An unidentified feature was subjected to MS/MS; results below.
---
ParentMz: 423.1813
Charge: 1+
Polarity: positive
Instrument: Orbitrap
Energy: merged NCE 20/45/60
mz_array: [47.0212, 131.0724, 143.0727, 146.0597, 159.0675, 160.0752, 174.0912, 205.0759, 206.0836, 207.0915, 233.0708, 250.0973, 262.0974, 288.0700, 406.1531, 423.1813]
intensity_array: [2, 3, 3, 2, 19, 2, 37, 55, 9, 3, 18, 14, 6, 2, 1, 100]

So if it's [M+H]+, the molecule itself is 423.1813 - 1.0073 = 422.1740 Da.
How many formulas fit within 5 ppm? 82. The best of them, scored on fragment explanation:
C26H22N4O2 -0.6 ppm, 96%
C17H24FN8O2P -0.9 ppm, 88%
C13H21F3N10O3 -2.4 ppm, 98%
Coverage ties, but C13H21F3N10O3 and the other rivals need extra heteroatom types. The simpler C26H22N4O2 is right (-0.6 ppm; RDBE 18).
Assign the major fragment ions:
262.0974 C16H12N3O+, loss of C10H11NO
250.0973 C15H12N3O+, loss of C11H11NO
233.0708 C15H9N2O+, loss of C11H14N2O
207.0915 C14H11N2+, loss of C12H12N2O2
206.0836 C14H10N2+, loss of C12H13N2O2
205.0759 C14H9N2+, loss of C12H14N2O2
174.0912 C11H12NO+, loss of C15H11N3O
143.0727 C10H9N+, loss of C16H14N3O2
Compound: N-[2-(5-METHOXY-1H-INDOL-3-YL)ETHYL]-2-(PYRIDIN-2-YL)QUINOLINE-4-CARBOXAMIDE. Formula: C26H22N4O2. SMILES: COc1ccc2[nH]cc(CCNC(=O)c3cc(-c4ccccn4)nc4ccccc34)c2c1.
